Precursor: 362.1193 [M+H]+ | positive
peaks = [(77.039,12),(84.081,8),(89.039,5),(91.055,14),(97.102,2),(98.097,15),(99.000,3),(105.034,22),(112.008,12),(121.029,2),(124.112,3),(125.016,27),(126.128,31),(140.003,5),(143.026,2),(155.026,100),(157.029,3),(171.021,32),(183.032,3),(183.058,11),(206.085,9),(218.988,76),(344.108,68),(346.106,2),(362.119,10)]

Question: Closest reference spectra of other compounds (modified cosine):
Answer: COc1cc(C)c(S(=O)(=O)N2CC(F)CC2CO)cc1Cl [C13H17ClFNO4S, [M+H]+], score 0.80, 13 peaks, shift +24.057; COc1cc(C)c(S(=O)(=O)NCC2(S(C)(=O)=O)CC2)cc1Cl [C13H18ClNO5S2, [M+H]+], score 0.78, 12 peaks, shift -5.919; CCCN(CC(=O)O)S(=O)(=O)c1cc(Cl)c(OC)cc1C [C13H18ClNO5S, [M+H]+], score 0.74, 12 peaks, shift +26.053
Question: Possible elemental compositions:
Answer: C13H19N3O9 (-0.3 ppm), C12H25FNO6PS (-1.1 ppm), C16H24ClNO4S (+1.6 ppm), C9H19Cl2F2N9 (+3.2 ppm), C16H17FN5O2P (+4.5 ppm); 92 CHNOPSFCl formulas within 10 ppm
Question: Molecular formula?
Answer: C16H24ClNO4S
Question: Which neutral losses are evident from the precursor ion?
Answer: H2O (water) to 344.108
Question: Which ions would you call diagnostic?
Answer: 125.016 = chlorobenzyl; 84.081 = tetrahydropyridinium (piperidine type); 77.039 = phenyl
Question: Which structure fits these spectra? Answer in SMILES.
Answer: COc1cc(C)c(S(=O)(=O)N2CCC(C)CC2C(C)O)cc1Cl
Question: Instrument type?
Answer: Bruker timsTOF Pro 2
Question: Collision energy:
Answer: 20/40/60 eV combined
Question: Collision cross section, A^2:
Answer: 179.9
